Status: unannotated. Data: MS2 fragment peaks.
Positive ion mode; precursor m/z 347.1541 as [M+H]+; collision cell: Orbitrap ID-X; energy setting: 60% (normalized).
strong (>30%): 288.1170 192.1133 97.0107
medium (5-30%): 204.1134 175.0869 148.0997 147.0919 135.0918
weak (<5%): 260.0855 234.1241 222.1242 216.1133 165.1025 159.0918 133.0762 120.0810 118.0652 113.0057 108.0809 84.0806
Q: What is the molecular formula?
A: C17H22N4O2S
Q: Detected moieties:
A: amide, tertiary amine, thiophene, imidazole
Q: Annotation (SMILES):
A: O=C(CN1CCc2[nH]cnc2C12CCOCC2)NCc1cccs1
